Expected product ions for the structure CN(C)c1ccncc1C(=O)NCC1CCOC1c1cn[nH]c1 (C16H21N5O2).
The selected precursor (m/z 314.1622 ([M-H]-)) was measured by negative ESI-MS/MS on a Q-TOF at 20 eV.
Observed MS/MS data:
119.0604 31 C7H7N2-
131.0639 30
137.0722 999 C7H9N2O-
149.0708 244 C8H9N2O-
164.0812 80 C8H10N3O-
284.1543 86 C15H18N5O-
Ion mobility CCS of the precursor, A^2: 173.6
